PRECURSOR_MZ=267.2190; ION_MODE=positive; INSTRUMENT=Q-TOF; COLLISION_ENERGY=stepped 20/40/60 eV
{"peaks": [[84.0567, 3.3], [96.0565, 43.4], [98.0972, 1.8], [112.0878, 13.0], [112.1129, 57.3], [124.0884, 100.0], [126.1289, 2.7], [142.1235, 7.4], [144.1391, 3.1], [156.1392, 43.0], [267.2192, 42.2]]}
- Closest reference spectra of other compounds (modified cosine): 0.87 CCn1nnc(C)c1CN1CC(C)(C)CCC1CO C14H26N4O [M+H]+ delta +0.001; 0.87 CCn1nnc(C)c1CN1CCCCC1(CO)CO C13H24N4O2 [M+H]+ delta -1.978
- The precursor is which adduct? [M+H]+
- What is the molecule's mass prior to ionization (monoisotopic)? 266.2107
- Possible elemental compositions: C11H27FN4O2 (-0.3 ppm), C14H26N4O (+4.0 ppm), C7H23FN10 (+9.8 ppm)
- From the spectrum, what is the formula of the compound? C14H26N4O
- What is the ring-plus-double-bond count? 4
- Canonical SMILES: CCn1nnc(C)c1CN1C(C)CCCC1CCO
